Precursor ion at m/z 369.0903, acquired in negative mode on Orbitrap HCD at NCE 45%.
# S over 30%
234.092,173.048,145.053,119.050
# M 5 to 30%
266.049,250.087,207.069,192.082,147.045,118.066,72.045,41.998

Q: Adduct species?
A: [M-H]-
Q: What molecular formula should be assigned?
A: C19H18N2O4S
Q: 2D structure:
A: CCC(=O)NS(=O)(=O)c1ccc(-c2c(-c3ccccc3)noc2C)cc1
Q: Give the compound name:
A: Parecoxib
